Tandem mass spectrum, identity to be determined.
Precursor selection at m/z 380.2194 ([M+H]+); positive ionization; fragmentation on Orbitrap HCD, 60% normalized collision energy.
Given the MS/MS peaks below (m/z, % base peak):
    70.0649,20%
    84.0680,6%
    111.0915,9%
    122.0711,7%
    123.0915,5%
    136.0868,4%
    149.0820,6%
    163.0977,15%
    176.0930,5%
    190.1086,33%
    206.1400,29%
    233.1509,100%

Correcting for [M+H]+, the parent compound comes out at 380.2194 - 1.0073 = 379.2121 Da.
Candidates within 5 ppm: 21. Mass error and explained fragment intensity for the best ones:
C20H25N7O +0.2 ppm, 100%
C17H26FN7O2 -2.8 ppm, 100%
C15H25F4N7 +3.6 ppm, 84%
C18H30N5O2P -4.2 ppm, 58%
Tie-break: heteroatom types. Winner C20H25N7O (+0.2 ppm, RDBE 12); runner-up C17H26FN7O2 needs more element kinds.
Sub-formulas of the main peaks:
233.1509 C11H17N6+, loss of C9H9NO
206.1400 C10H16N5+, loss of C10H10N2O
190.1086 C9H12N5+, loss of C11H14N2O
176.0930 C8H10N5+, loss of C12H16N2O
149.0820 C7H9N4+, loss of C13H17N3O
84.0680 C4H8N2+, loss of C16H18N5O
70.0649 C4H8N+, loss of C16H18N6O
Substructures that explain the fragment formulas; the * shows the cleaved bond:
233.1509 *N1CCN(c2cnn3c(CC)nnc3c2)CC1
149.0820 *c1cnn2c(CC)nnc2c1
84.0680 *N1CCN(*)CC1
Answer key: 4-{3-ETHYL-[1,2,4]TRIAZOLO[4,3-B]PYRIDAZIN-7-YL}-N-(4-ETHYLPHENYL)PIPERAZINE-1-CARBOXAMIDE (C20H25N7O); SMILES CCc1ccc(NC(=O)N2CCN(c3cnn4c(CC)nnc4c3)CC2)cc1
